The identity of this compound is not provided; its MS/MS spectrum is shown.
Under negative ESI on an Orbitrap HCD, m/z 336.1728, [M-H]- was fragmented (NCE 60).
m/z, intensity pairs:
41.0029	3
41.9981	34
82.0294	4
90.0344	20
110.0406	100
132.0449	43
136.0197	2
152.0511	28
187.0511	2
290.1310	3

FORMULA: C17H24FN3O3
NAME: N-{4-fluoro-3-[4-(1-hydroxybutan-2-yl)piperazine-1-carbonyl]phenyl}acetamide
SMILES: CCC(CO)N1CCN(C(=O)c2cc(NC(C)=O)ccc2F)CC1
